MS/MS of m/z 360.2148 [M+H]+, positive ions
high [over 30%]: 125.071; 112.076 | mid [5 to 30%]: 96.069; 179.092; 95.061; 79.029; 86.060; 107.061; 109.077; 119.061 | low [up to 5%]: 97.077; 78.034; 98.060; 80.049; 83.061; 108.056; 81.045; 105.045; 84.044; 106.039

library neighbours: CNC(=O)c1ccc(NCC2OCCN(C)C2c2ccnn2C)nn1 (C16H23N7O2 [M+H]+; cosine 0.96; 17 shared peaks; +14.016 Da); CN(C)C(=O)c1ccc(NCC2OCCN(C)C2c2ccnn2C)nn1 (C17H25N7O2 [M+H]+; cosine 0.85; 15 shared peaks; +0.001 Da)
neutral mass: 359.2070
candidate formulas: C17H25N7O2 (+1.5 ppm), C21H29NO4 (-5.9 ppm), C19H34ClNOS (+7.1 ppm), C25H26FN (+7.2 ppm); 35 CHNOPSFCl formulas within 10 ppm
formula: C17H25N7O2
rdbe: 9
smiles: N1(C)CCOC(CNc2ccc(C(=O)NCC)nn2)C1c1ccnn1C
instrument: Bruker timsTOF Pro 2
collision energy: 60 eV
ccs: 191.2
